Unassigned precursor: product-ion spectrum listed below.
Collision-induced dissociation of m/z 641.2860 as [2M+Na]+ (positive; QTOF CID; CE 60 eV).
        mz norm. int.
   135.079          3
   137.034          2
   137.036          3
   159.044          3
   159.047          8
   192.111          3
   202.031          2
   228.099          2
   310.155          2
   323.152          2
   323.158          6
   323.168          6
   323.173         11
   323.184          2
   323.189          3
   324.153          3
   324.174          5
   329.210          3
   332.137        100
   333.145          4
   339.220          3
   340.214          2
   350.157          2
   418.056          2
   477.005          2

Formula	C18H19N3O2
Smiles	Cc1ccc2oc(C(=O)N3CCCC3c3cnn(C)c3)cc2c1
